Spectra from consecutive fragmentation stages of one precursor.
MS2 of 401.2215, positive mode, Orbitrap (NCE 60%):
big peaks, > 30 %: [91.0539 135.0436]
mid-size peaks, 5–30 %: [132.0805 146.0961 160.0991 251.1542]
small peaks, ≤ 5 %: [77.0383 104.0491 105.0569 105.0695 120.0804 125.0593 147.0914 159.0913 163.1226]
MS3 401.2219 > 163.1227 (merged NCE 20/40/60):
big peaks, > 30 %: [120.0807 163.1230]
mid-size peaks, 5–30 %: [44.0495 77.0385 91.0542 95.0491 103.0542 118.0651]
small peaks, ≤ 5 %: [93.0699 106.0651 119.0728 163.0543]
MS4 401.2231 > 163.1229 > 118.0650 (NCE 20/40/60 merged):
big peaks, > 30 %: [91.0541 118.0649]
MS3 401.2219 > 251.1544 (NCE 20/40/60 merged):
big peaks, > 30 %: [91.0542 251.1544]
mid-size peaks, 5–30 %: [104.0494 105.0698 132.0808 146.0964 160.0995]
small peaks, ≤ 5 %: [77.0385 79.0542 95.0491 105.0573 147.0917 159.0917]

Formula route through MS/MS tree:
C26H29N2O2+ -(C16H14O2)-> C10H15N2+ -(C2H7N)-> C8H8N+
C26H29N2O2+ -(C9H10O2)-> C17H19N2+
Question: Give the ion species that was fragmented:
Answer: [M+H]+
Question: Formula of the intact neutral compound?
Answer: C26H28N2O2
Question: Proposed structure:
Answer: COc1ccc(C(=O)CC(c2ccccc2)N2CCN(c3ccccc3)CC2)cc1
